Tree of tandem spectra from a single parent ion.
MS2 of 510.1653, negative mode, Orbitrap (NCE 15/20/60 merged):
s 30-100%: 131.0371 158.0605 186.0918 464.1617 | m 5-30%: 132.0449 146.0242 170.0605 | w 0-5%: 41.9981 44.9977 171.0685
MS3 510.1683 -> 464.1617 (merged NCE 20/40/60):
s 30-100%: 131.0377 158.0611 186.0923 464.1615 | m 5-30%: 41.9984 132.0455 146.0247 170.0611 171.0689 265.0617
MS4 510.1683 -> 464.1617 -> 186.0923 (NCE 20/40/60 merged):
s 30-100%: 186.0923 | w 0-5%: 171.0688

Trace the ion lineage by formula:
C29H24N3O6- -(CH2O2)-> C28H22N3O4- -(C16H10N2O3)-> C12H12NO-
PRECURSOR_TYPE: [M+HCOO]-. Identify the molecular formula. C28H23N3O4. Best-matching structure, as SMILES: O=C1Nc2ccccc2C1C1CCN(C(=O)c2cccc(N3C(=O)c4ccccc4C3=O)c2)CC1.
